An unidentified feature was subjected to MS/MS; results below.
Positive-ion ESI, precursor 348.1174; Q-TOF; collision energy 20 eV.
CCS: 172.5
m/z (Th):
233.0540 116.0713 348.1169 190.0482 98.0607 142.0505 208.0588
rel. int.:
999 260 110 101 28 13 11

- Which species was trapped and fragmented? [M+H]+
- What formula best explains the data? C14H16F3N3O4
- Structure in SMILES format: O=C(O)C1CCN(C(=O)NCc2cccc(OCC(F)(F)F)n2)C1
